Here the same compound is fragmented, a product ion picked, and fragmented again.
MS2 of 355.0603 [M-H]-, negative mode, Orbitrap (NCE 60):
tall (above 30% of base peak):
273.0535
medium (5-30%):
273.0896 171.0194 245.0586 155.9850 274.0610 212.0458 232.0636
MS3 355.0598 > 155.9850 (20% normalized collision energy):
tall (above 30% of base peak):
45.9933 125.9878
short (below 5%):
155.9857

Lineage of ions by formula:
C17H12ClN4O3- -(C11H9N3O)-> C6H3ClNO2-
Formula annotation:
C17H13ClN4O3
Structural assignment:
Cc1cc(NC(=O)c2cc([N+](=O)[O-])ccc2Cl)n(-c2ccccc2)n1
